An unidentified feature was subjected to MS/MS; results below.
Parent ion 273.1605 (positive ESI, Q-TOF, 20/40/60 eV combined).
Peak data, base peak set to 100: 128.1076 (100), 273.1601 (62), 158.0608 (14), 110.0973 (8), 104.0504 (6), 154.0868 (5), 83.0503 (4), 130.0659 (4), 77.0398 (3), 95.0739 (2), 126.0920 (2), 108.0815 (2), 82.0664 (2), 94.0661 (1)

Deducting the [M+H]+ adduct from the precursor gives 273.1605 - 1.0073 = 272.1532 Da.
14 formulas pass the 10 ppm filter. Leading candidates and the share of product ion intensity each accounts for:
C13H21FN2O3 -1.5 ppm, 83%
C7H22FN6O2P +2.3 ppm, 84%
C16H20N2O2 +2.7 ppm, 97%
C9H17FN8O +8.4 ppm, 93%
C13H24N2O2S -9.6 ppm, 81%
We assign C16H20N2O2, which fits the MS/MS peaks best (+2.7 ppm; RDBE = 8).
The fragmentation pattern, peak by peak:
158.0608 C10H8NO+, loss of C6H13NO
130.0659 C9H8N+, loss of C7H13NO2
128.1076 C7H14NO+, loss of C9H7NO
110.0973 C7H12N+, loss of C9H9NO2
83.0503 C5H7O+, loss of C11H14N2O
Fragment-to-structure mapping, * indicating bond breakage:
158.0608 *Cc1cc(-c2ccccc2)no1
128.1076 *CN1CCC(CO)CC1
110.0973 *CC1CCN(C*)CC1
Structure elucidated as OCC1CCN(Cc2cc(-c3ccccc3)no2)CC1; its formula is C16H20N2O2.
